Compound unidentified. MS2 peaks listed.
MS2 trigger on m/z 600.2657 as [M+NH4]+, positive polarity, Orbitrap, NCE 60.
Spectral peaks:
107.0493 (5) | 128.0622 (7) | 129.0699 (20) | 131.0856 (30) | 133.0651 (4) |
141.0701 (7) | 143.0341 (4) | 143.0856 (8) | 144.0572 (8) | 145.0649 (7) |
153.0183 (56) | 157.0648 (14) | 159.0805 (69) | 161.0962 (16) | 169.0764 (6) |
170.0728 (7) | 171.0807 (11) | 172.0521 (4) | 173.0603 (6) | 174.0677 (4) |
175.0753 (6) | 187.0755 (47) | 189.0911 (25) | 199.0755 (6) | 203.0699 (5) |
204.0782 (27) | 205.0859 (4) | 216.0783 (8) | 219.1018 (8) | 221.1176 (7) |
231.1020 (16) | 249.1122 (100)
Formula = C28H38O13
Class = Lignans, neolignans and related compounds > Lignan glycosides
Name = (-)-Lyoniresinol 9'-O-glucoside
Smiles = COc1cc(C2c3c(cc(OC)c(O)c3OC)CC(CO)C2COC2OC(CO)C(O)C(O)C2O)cc(OC)c1O
